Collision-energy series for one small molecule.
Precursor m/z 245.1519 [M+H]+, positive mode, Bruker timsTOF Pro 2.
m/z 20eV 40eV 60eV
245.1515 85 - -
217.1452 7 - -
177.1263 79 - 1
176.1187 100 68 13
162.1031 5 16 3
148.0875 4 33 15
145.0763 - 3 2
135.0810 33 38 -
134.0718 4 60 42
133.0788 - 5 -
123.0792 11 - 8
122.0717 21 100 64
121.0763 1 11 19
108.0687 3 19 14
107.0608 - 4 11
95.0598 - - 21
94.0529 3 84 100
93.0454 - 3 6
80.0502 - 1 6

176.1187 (C10H14N3+) rules the low-energy spectrum, and 94.0529 (C5H6N2+) rules the high-energy one.
Which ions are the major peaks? 177.1263 C10H15N3+, 176.1187 C10H14N3+, 162.1031 C9H12N3+, 148.0875 C8H10N3+, 135.0810 C7H9N3+, 134.0718 C7H8N3+, 123.0792 C6H9N3+, 122.0717 C6H8N3+. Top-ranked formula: C12H16N6. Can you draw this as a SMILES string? Cc1cc(N2CCC(n3ccnn3)CC2)ncn1. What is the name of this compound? 4-methyl-6-[4-(1H-1,2,3-triazol-1-yl)piperidin-1-yl]pyrimidine.
